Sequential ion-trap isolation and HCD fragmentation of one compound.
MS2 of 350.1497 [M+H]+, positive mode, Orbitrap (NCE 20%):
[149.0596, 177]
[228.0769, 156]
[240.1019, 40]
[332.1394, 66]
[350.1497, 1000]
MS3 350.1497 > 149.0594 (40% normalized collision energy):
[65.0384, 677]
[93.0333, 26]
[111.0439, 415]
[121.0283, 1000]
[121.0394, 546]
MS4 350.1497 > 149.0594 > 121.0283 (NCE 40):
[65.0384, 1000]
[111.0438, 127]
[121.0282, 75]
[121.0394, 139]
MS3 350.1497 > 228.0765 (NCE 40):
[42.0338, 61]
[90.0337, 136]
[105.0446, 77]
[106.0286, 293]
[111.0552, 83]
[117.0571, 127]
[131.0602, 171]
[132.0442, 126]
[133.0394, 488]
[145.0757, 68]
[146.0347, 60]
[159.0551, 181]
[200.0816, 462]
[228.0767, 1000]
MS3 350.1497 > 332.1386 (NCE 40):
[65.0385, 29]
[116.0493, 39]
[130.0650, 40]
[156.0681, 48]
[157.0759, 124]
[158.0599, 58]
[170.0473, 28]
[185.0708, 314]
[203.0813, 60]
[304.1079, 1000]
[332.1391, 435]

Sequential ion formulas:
C20H20N3O3+ -(C11H11N3O)-> C9H9O2+ -(C2H4)-> C7H5O2+
C20H20N3O3+ -(C8H10O)-> C12H10N3O2+
C20H20N3O3+ -(H2O)-> C20H18N3O2+
Elemental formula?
C20H19N3O3
Structure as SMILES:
c1cc(C(=O)Nc2ccc(Oc3ccc(C)nn3)cc2)ccc1OCC
